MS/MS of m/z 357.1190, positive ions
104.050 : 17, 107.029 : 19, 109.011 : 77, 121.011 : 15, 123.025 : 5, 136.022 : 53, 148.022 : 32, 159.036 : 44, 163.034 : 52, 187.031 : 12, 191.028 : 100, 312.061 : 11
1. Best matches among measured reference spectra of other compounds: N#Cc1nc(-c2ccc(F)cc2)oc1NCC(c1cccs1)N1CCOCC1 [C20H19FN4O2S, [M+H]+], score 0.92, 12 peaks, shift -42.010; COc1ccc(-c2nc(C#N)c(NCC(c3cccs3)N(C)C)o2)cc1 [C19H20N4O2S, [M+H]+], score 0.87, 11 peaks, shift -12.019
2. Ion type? [M+H]+
3. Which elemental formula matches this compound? C18H17FN4OS
4. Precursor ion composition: C18H18FN4OS+
5. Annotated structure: CN(C)C(CNc1oc(-c2ccccc2F)nc1C#N)c1cccs1
6. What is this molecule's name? 5-{[2-(dimethylamino)-2-(thiophen-2-yl)ethyl]amino}-2-(2-fluorophenyl)-1,3-oxazole-4-carbonitrile
7. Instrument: Bruker timsTOF Pro 2
8. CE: stepped 20/40/60 eV
9. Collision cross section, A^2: 185.4
